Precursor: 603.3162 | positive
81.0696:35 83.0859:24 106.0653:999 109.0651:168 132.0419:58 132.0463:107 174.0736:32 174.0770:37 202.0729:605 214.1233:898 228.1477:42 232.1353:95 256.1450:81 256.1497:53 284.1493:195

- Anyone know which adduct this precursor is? [2M+H]+
- Mass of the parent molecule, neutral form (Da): 301.1539
- Candidate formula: C15H19N5O2
- Fragment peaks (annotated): 284.1493 C15H18N5O+; 232.1353 C14H18NO2+; 214.1233 C14H16NO+; 202.0729 C9H8N5O+; 174.0770 C8H8N5+; 132.0463 C8H6NO+; 109.0651 C7H9O+; 106.0653 C7H8N+
- Which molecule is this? 1-hydroxy-N-{4-[(1H-1,2,3,4-tetrazol-5-yl)methyl]phenyl}cyclohexane-1-carboxamide
- Structure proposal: O=C(Nc1ccc(Cc2nnn[nH]2)cc1)C1(O)CCCCC1
- Instrument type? Bruker timsTOF Pro 2
- Which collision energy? 60 eV
- Collision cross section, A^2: 249.4
